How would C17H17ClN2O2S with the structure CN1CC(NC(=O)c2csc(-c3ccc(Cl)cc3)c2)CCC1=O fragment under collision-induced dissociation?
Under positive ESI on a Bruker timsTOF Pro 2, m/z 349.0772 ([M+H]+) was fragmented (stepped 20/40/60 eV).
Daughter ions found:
220.983 100
149.016 52
349.078 29
318.036 9
158.019 6
192.988 6
331.068 2
